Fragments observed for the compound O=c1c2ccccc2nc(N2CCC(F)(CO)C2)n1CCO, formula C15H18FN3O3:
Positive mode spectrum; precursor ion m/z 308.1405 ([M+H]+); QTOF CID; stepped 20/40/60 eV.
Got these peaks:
Product m/z: 146.0245; 189.0669; 308.1416; 90.0346; 145.0403
abundance: 100; 97; 46; 23; 4
label: -; -; C15H19FN3O3+; C3H5FNO+; -
